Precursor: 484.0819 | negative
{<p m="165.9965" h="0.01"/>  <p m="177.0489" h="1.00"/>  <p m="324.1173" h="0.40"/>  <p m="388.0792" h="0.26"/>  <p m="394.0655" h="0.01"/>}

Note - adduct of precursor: [M+HCOO]-. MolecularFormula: C19H19F2N3O3S2. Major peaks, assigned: 388.0792 C18H18N3O3S2-; 324.1173 C18H18N3OS-; 177.0489 C9H9N2S-. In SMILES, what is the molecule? Cc1nn(CCNC(=O)c2ccccc2S(=O)(=O)C(F)F)c(C)c1-c1ccsc1. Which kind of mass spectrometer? Orbitrap ID-X, MSn scans merged into one pseudo-MS2. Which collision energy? NCE 15/20/40/60 merged.
